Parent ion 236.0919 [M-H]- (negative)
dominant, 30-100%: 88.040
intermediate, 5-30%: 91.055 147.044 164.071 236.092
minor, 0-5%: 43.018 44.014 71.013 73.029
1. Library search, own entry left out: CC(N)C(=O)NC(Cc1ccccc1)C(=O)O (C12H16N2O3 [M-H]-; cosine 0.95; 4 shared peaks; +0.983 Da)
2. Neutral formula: C12H15NO4
3. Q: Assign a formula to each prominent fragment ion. 164.071 C9H10NO2-, 147.044 C9H7O2-, 91.055 C7H7-, 88.040 C3H6NO2-
4. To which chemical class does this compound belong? Organic acids and derivatives / Carboxylic acids and derivatives
5. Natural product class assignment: Amino acids and Peptides / Small peptides / Dipeptides
6. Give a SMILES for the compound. CC(O)C(=O)NC(Cc1ccccc1)C(=O)O
7. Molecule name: N-lactoyl-phenylalanine
8. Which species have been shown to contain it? Mus musculus, Homo sapiens, Equus ferus and others
9. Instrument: Orbitrap ID-X
10. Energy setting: NCE 30
